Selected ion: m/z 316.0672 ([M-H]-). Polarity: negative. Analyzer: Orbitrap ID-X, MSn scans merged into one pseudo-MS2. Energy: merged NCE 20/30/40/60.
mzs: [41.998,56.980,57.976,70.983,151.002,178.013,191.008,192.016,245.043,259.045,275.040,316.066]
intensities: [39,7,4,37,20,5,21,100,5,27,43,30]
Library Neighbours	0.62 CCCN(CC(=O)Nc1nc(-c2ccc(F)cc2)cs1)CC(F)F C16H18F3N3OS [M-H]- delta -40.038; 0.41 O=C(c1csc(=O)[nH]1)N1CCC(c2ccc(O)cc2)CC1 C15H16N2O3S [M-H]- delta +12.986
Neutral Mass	317.0747
Candidate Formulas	C14H12FN5OS (-0.6 ppm), C13H14ClF2N3O2 (+0.7 ppm), C8H11F4N5O4 (-0.8 ppm), C12H14F2N3O3P (+1.2 ppm), C9H12F5N5S (+3.5 ppm); 29 CHNOPSFCl formulas within 5 ppm
Formula	C14H12FN5OS
Fragments	192.016 C9H5FN2S-, 191.008 C9H4FN2S-, 178.013 C9H5FNS-
Class	Thiazoles
Smiles	CC(=NNc1nc(-c2ccc(F)cc2)cs1)c1nonc1C
